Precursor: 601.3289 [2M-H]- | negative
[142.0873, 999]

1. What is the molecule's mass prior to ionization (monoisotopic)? 301.1678
2. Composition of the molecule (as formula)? C18H23NO3
3. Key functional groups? carboxylic acid, amide, benzene ring, piperidine
4. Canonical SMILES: O=C(O)CC1CCCCN1C(=O)Cc1ccc2c(c1)CCC2
5. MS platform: Bruker timsTOF Pro 2
6. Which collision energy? 60 eV
7. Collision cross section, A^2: 246.3
